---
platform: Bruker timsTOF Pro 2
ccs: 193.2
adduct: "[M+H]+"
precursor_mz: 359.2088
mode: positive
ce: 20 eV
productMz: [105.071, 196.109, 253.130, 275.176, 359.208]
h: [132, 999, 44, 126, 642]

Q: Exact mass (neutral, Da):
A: 358.2005
Q: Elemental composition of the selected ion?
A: C19H27N4O3+
Q: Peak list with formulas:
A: 275.176 C16H23N2O2+; 253.130 C11H17N4O3+; 196.109 C9H14N3O2+; 105.071 C8H9+
Q: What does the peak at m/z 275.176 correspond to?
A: C16H23N2O2+
Q: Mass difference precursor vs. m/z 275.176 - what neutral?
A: C3H4N2O
Q: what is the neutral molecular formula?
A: C19H26N4O3
Q: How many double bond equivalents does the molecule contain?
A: 9
Q: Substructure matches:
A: amide; tertiary amine; benzene ring; morpholine
Q: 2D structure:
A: Cc1noc(C2CN(CC(=O)N(C)Cc3ccccc3C)CC(C)O2)n1
